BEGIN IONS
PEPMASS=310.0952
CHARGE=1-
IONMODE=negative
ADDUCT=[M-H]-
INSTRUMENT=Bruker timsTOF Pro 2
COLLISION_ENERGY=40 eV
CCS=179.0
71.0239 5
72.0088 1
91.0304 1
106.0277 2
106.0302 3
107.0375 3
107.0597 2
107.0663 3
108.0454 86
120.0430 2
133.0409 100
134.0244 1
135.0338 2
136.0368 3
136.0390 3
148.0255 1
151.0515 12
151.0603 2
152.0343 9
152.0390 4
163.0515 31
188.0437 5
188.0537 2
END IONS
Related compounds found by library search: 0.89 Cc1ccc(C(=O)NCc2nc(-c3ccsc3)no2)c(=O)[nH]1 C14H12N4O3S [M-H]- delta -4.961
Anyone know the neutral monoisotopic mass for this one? 311.1018
Formula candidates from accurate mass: C15H13N5O3 (+2.0 ppm), C12H20ClF2N3S (-3.1 ppm), C10H11F2N9O (-9.6 ppm); 40 CHNOPSFCl formulas within 10 ppm
From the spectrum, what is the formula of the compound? C15H13N5O3
Candidate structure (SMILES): Cc1ccc(C(=O)NCc2nc(-c3cccnc3)no2)c(=O)[nH]1
What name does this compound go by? 6-methyl-2-oxo-N-{[3-(pyridin-3-yl)-1,2,4-oxadiazol-5-yl]methyl}-1,2-dihydropyridine-3-carboxamide
